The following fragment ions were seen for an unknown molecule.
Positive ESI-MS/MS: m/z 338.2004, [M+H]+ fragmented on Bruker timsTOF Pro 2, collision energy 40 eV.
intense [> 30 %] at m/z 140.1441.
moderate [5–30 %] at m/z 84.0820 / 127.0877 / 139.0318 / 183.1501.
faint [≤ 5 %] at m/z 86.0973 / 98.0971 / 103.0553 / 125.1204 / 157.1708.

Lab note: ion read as [M+H]+, so M = 338.2004 - 1.0073 = 337.1931 Da.
Of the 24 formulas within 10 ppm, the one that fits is C18H28ClN3O (+3.1 ppm, RDBE 6).
Assign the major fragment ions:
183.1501 C10H19N2O+, loss of C8H10ClN
140.1441 C9H18N+, loss of C9H11ClN2O
139.0318 C8H8Cl+, loss of C10H21N3O
127.0877 C6H11N2O+, loss of C12H18ClN
84.0820 C5H10N+, loss of C13H19ClN2O; tetrahydropyridinium (piperidine type)
Pretty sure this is CC(C)CN1CCC(NC(=O)NC(C)c2ccccc2Cl)CC1 - formula checks out as C18H28ClN3O.
